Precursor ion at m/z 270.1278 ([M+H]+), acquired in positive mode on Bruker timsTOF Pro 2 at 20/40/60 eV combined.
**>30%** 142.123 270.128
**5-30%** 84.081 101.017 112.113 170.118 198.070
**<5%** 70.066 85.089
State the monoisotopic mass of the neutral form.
269.1198
Elemental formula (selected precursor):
C12H20N3O2S+
Label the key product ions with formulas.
198.070 C8H12N3OS+, 170.118 C9H16NO2+, 142.123 C8H16NO+, 112.113 C7H14N+, 101.017 C3H5N2S+
m/z 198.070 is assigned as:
C8H12N3OS+
Proposed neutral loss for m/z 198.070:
C4H8O
Formula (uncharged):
C12H19N3O2S
Double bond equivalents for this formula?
5
What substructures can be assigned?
amide, tertiary amine, morpholine, thiazole
In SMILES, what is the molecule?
CC1CN(CC(=O)Nc2nccs2)CC(C)(C)O1
